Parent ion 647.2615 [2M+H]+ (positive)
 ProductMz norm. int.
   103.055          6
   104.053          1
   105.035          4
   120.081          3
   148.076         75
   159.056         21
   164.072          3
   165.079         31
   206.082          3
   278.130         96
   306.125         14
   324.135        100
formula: C18H17N3O3
fragments: 324.135 C18H18N3O3+, 278.130 C17H16N3O+, 148.076 C9H10NO+
smiles: c1(-c2nnc(COC(=O)c3cccc(N(C)C)c3)o2)ccccc1
instrument: Bruker timsTOF Pro 2
collision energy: 40 eV
ccs: 239.4
